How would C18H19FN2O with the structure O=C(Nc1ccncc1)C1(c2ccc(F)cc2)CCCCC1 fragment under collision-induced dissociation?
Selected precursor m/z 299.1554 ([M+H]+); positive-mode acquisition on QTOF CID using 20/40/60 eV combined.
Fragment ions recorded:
78.0340,2(C5H4N+) 81.0698,2(C6H9+) 83.0293,5 95.0605,37(C5H7N2+) 96.0446,7 109.0452,100(C7H6F+) 135.0610,4(C9H8F+) 177.1081,11(C12H14F+) 299.1559,71(C18H20FN2O+)
Collision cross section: 174.8
